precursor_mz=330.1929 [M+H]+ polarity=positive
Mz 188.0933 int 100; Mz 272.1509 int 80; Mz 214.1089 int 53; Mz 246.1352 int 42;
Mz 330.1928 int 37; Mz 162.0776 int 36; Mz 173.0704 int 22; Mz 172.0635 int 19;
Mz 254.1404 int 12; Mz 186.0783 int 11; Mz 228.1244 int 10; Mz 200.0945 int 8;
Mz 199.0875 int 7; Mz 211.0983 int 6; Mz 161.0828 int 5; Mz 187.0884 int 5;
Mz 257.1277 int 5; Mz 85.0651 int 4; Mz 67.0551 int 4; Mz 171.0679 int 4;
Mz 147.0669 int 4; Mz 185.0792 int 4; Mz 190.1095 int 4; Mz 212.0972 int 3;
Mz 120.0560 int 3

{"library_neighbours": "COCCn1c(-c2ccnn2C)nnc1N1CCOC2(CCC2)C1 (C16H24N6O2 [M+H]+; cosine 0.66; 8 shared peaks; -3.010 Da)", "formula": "C17H23N5O2", "fragments": "272.1509 C14H18N5O+, 254.1404 C14H16N5+, 246.1352 C12H16N5O+, 214.1089 C11H12N5+, 188.0933 C9H10N5+, 186.0783 C9H8N5+, 172.0635 C8H6N5+, 162.0776 C7H8N5+", "smiles": "OCC1CC(Nc2nc3cccnc3nc2NC2CC(CO)C2)C1", "instrument": "Bruker timsTOF Pro 2", "collision_energy": "40 eV", "ccs": "182.3"}
